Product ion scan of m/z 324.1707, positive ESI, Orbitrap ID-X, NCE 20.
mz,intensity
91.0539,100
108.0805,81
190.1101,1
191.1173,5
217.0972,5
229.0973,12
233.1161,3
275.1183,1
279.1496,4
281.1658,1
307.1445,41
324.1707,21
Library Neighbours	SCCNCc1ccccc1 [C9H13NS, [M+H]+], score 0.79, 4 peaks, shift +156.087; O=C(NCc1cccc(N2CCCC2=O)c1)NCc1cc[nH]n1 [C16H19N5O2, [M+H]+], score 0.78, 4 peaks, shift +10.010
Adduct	[M+H]+
Formula	C19H21N3O2
Fragments	307.1445 C19H19N2O2+; 229.0973 C13H13N2O2+; 217.0972 C12H13N2O2+; 108.0805 C7H10N+; 91.0539 C7H7+
Neutral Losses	H3N (ammonia) to 307.1445
Diagnostic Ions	91.0539 = benzyl/tropylium
Smiles	COCCn1ccc2c(NC(=O)NCc3ccccc3)cccc21
